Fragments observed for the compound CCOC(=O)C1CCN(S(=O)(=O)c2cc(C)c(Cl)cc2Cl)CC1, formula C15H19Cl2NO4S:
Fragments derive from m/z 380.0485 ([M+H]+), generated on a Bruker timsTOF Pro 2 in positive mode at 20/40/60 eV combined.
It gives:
strong (>30%): 82.0656 [C5H8N+] 158.9767 [C7H5Cl2+] 174.9718 222.9388 [C7H5Cl2O2S+] 251.9652 [C8H8Cl2NO2S+] 306.0122 [C12H14Cl2NO2S+] 334.0067 [C13H14Cl2NO3S+]
medium (5-30%): 380.0491 [C15H20Cl2NO4S+]
CCS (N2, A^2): 180.5
